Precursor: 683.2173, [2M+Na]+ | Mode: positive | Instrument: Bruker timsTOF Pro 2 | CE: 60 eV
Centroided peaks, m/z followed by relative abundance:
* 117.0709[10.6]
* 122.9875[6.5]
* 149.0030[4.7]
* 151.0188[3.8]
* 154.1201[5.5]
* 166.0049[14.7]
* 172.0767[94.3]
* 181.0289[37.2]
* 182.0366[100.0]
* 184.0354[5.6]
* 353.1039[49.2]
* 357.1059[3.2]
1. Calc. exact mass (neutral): 330.1150
2. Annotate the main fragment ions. 353.1039 C16H18N4NaO2S+, 182.0366 C5H9N3NaOS+, 166.0049 C4H5N3NaOS+
3. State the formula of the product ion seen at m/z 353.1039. C16H18N4NaO2S+
4. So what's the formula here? C16H18N4O2S
5. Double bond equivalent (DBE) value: 10
6. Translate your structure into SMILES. COCCn1cnnc1SC(C)c1ncc(-c2ccccc2)o1
